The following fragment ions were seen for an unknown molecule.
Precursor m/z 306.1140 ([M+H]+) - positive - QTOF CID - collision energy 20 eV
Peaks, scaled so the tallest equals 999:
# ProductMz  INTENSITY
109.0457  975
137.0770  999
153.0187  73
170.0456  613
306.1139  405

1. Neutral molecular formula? C16H16FNO4
2. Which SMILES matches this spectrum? c1(CC(C)NC(=O)c2cc(C(=O)OC)co2)ccc(F)cc1
